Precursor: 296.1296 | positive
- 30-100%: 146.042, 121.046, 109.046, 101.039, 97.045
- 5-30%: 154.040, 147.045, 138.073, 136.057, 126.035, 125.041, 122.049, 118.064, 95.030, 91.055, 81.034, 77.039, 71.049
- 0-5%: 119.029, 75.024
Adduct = [M+H]+
Formula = C15H18FNO4
Precursor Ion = C15H19FNO4+
Fragments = 146.042 C9H5FN+; 121.046 C8H6F+; 109.046 C7H6F+
Smiles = COC1CC(C(=O)NCC(C(=O)O)c2ccc(F)cc2)C1
Instrument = Bruker timsTOF Pro 2
Collision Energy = 60 eV
Ccs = 163.1
